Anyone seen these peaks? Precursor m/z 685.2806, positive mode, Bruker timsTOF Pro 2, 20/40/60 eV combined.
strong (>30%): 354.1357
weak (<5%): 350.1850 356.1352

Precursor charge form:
[2M+Na]+
Provide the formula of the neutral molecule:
C15H25NO5S
